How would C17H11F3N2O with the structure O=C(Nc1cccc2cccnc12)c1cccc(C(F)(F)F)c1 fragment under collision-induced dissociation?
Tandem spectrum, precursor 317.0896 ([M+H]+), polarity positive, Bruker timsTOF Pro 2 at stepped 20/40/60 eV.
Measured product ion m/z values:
<peaks>
(95.0298,0.028)
(101.0393,0.049)
(128.0502,0.134)
(145.0268,0.681) = C7H4F3+
(173.0225,0.626) = C8H4F3O+
(299.0803,1.000) = C17H10F3N2+
(317.0900,0.453) = C17H12F3N2O+
</peaks>
